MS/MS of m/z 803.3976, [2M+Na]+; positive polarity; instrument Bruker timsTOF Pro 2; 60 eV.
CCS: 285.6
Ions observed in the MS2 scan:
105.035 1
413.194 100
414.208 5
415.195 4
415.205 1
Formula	C23H26N4O2
Smiles	Cc1cccc(C(=O)NC2CCN(C(=O)c3cc(C#N)cc(N(C)C)c3)CC2)c1
